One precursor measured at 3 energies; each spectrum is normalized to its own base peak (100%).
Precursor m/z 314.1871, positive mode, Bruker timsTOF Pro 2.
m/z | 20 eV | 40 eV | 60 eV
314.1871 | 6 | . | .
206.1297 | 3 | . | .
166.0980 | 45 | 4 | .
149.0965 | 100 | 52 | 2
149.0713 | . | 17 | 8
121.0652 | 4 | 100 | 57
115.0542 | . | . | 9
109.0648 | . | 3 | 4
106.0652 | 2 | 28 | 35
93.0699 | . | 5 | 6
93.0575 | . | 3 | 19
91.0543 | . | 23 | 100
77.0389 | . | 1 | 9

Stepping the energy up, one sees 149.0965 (C10H13O+) lose its lead to 91.0543 (C7H7+).
Anyone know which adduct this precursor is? [M+H]+
Identify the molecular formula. C18H23N3O2
Resolved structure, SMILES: n1cccc(CCNC(=O)NC(C)(C)c2ccccc2OC)c1
